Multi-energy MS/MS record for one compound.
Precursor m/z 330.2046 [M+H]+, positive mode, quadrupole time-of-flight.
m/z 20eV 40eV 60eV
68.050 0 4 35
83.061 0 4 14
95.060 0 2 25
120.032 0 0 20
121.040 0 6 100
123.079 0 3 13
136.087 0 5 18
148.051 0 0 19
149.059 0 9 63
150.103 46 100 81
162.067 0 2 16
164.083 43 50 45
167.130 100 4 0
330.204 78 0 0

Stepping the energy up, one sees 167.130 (C8H15N4+) lose its lead to 121.040 (C6H5N2O+).
Proposed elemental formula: C16H23N7O. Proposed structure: C1CCC(NC(=O)Nc2ccc(N(C)C)nc2)c2nc(CC)nn21. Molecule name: 1-[6-(dimethylamino)pyridin-3-yl]-3-{2-ethyl-5H,6H,7H,8H-[1,2,4]triazolo[1,5-a]pyridin-8-yl}urea.
